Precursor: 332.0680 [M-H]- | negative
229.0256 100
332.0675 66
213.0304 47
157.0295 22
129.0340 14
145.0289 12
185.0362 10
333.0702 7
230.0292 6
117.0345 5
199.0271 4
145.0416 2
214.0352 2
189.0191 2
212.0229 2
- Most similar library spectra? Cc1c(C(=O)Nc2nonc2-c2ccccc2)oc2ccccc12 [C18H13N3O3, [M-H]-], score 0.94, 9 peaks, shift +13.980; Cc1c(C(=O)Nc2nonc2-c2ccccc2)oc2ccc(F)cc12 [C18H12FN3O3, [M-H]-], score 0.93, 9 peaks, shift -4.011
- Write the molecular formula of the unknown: C18H11N3O4
- Proposed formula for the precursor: C18H10N3O4-
- Major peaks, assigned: 157.0295 C10H5O2-; 145.0289 C9H5O2-; 129.0340 C9H5O-; 117.0345 C8H5O-
- Determine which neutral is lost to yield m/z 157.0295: C8H5N3O2
- Structure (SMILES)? O=C(Nc1nonc1-c1ccccc1)c1cc2ccccc2oc1=O
- Which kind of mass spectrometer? Bruker timsTOF Pro 2
- CE: 20 eV
- Collision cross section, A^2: 177.0
